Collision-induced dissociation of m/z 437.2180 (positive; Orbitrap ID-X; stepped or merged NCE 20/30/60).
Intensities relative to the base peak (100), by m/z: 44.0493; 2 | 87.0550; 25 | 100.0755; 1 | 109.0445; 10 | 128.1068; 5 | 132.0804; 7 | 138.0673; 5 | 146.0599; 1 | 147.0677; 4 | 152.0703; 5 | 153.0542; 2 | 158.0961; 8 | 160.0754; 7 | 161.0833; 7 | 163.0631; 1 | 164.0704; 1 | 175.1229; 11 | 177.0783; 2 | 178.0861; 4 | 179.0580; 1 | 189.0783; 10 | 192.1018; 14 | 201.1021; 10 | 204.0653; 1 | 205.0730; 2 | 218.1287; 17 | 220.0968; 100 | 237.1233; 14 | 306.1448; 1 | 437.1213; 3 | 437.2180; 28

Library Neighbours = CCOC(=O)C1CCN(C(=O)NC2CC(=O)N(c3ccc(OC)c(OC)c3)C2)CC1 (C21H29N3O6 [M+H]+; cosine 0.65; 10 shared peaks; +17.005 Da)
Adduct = [M+H]+
Candidate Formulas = C24H28N4O4 (-0.8 ppm), C24H34ClFN2S (-1.8 ppm), C23H32O8 (+2.3 ppm), C13H30F2N6O8 (+3.2 ppm); 69 CHNOPSFCl formulas within 5 ppm
Formula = C24H28N4O4
Precursor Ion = C24H29N4O4+
Fragments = 220.0968 C12H14NO3+; 218.1287 C12H16N3O+; 87.0550 C3H7N2O+
Smiles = COc1ccc(N2CC(NC(=O)NCCn3c(C)cc4ccccc43)CC2=O)cc1OC
